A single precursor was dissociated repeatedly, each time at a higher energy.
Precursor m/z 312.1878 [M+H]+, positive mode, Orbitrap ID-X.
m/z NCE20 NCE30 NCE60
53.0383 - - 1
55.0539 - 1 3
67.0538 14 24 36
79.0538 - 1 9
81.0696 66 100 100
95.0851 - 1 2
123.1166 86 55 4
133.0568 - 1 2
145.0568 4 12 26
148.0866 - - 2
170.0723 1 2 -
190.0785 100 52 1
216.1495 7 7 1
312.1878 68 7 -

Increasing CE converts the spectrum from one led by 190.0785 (C7H10F2N3O+) to one led by 81.0696 (C6H9+).
{"fragments": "190.0785 C7H10F2N3O+, 145.0568 C6H7F2N2+, 123.1166 C9H15+, 81.0696 C6H9+, 67.0538 C5H7+", "formula": "C16H23F2N3O", "smiles": "C1C2CCC(C2)C1C(C)NC(=O)Cn1nc(C(F)F)cc1C"}
